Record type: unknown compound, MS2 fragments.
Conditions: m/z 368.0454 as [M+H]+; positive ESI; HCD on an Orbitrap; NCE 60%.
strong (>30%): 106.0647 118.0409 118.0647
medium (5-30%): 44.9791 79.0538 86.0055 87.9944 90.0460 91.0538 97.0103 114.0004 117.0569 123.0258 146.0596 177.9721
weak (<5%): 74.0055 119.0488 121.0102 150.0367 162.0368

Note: [M+H]+ assumed; M = 368.0454 - 1.0073 = 367.0381 Da.
Of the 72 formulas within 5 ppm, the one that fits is C15H14ClN3O4S (-3.4 ppm, RDBE 10).
Going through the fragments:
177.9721 C5H5ClNO2S+, loss of C10H10N2O2
146.0596 C9H8NO+, loss of C6H7ClN2O3S
118.0647 C8H8N+, loss of C7H7ClN2O4S
117.0569 C8H7N+, loss of C7H8ClN2O4S
114.0004 C4H4NOS+, loss of C11H11ClN2O3
106.0647 C7H8N+, loss of C8H7ClN2O4S
91.0538 C7H7+, loss of C8H8ClN3O4S; benzyl/tropylium
86.0055 C3H4NS+, loss of C12H11ClN2O4
79.0538 C6H7+, loss of C9H8ClN3O4S
Each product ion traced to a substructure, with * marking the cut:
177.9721 *C1SCC(Cl)=C(C(=O)O)N1*
106.0647 *C(N)c1ccccc1
91.0538 *C(*)c1ccccc1
79.0538 *c1ccccc1
Identified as cefaclor (C15H14ClN3O4S); SMILES: NC(C(=O)NC1C(=O)N2C(C(=O)O)=C(Cl)CSC12)c1ccccc1
Some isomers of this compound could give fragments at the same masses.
